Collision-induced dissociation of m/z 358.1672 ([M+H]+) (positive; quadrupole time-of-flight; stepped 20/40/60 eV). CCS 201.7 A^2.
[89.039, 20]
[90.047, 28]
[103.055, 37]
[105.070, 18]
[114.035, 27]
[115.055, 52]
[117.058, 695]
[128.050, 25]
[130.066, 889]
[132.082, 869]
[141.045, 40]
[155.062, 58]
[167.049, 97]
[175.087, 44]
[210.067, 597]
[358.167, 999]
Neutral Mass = 357.1590
Formula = C21H19N5O
Fragments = 210.067 C12H8N3O+, 175.087 C10H11N2O+, 155.062 C10H7N2+, 141.045 C9H5N2+, 132.082 C9H10N+, 130.066 C9H8N+, 117.058 C8H7N+, 115.055 C9H7+
Groups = amide, nitrile, benzene ring, pyridine, pyrazole
Smiles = Cc1cc(C(=O)NC(c2cccnc2)C2CC2)nn1-c1cccc(C#N)c1
